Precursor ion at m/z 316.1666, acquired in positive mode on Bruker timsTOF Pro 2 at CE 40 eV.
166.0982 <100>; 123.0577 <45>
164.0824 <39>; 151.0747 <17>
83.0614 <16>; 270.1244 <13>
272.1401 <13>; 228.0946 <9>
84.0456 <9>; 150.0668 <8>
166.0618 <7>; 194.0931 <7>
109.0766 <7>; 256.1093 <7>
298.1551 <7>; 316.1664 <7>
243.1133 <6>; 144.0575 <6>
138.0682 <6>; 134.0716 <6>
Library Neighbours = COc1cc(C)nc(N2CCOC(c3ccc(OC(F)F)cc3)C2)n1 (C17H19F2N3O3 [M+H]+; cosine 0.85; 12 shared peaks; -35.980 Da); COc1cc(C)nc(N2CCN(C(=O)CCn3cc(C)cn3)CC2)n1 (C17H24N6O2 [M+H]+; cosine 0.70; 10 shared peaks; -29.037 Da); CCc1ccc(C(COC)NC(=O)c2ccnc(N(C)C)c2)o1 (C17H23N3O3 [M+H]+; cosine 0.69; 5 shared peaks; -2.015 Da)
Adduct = [M+H]+
Formula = C17H21N3O3
Fragments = 272.1401 C15H18N3O2+, 270.1244 C15H16N3O2+, 166.0982 C8H12N3O+, 164.0824 C8H10N3O+, 151.0747 C9H11O2+, 150.0668 C7H8N3O+, 84.0456 C4H6NO+, 83.0614 C4H7N2+
Groups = methoxy, benzene ring, morpholine, pyrimidine
Smiles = O1CCN(c2nc(C)cc(OC)n2)CC1c1cccc(OC)c1
